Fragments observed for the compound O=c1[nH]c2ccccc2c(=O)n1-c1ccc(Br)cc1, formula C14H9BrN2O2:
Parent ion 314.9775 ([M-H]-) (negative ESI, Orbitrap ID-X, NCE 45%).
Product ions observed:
strong [>30%] at m/z 41.9980 [CNO-], 118.0293, 314.9775 [C14H8BrN2O2-].
medium [5-30%] at m/z 78.9183 [Br-], 117.0454 [C7H5N2-], 170.9448, 194.9558, 195.9399.
weak [<5%] at m/z 161.0355 [C8H5N2O2-].
